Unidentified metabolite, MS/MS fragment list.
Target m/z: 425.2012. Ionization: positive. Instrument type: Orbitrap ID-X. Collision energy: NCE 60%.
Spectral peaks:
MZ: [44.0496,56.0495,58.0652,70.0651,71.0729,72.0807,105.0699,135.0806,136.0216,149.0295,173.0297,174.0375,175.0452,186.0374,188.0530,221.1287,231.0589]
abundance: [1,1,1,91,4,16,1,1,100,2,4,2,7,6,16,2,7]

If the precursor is [M+H]+, then M = 425.2012 - 1.0073 = 424.1939 Da.
Against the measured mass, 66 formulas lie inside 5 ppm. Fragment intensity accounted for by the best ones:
C16H28N10S2 -0.1 ppm, 96%
C14H30FN8O2PS +1.2 ppm, 89%
C20H29FN4O3S -1.2 ppm, 100%
C23H28N4O2S +1.5 ppm, 100%
C21H33N2O3PS -2.4 ppm, 100%
Rather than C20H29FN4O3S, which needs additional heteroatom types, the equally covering C23H28N4O2S is selected (+1.5 ppm, RDBE 12).
Candidate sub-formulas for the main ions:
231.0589 C12H11N2OS+, loss of C11H18N2O
188.0530 C11H10NS+, loss of C12H19N3O2
186.0374 C11H8NS+, loss of C12H21N3O2
175.0452 C10H9NS+, loss of C13H20N3O2
136.0216 C7H6NS+, loss of C16H23N3O2
72.0807 C4H10N+, loss of C19H19N3O2S
70.0651 C4H8N+, loss of C19H21N3O2S; pyrrolinium (proline/pyrrolidine immonium)
Matched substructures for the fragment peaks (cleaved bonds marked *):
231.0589 *C(=O)N1CCCC1c1nc2ccccc2s1
188.0530 *CCCC(*)c1nc2ccccc2s1
186.0374 *CCCC(*)c1nc2ccccc2s1
175.0452 *CCC(*)c1nc2ccccc2s1
Identified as CN(C)CCOc1cccc(CNC(=O)N2CCCC2c2nc3ccccc3s2)c1 (molecular formula C23H28N4O2S).
